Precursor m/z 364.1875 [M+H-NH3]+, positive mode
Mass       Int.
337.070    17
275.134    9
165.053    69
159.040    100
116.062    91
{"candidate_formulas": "C21H27F3N2O (-2.0 ppm), C16H33N2O6P (-2.2 ppm), C19H29FN4OS (+5.7 ppm); 54 CHNOPSFCl formulas within 10 ppm", "formula": "C21H27F3N2O", "groups": "amide; primary amine; benzene ring; piperidine; trifluoromethyl", "smiles": "NC1CCC2(CC1)CC2C(=O)N1CCC(c2ccc(C(F)(F)F)cc2)CC1", "instrument": "Bruker timsTOF Pro 2", "collision_energy": "60 eV", "ccs": "212.4"}
